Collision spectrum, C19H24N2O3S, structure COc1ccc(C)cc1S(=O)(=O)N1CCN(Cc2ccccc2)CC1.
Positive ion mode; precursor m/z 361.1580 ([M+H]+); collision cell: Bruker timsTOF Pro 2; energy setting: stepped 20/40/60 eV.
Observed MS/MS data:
361.1586 73 <C19H25N2O3S+>, 176.1306 3 <C11H16N2+>, 175.1234 5 <C11H15N2+>, 134.0969 27 <C9H12N+>, 120.0810 4 <C8H10N+>, 118.0652 2 <C8H8N+>, 104.0622 3 <C8H8+>, 91.0543 100 <C7H7+>, 84.0679 4 <C4H8N2+>, 83.0605 10 <C4H7N2+>, 65.0386 2 <C5H5+>
Collision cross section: 184.8
